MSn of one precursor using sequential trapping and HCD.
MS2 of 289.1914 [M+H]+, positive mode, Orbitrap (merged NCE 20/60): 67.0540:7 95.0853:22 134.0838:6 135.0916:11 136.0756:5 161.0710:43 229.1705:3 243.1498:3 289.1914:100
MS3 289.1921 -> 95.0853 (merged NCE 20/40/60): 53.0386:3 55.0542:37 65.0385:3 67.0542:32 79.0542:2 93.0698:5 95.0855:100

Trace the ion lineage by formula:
C17H25N2O2+ -(C10H14N2O2)-> C7H11+
1. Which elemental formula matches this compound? C17H24N2O2
2. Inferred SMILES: COCC1(C(=O)Nc2cnc3c(c2)CCC3)CCCCC1
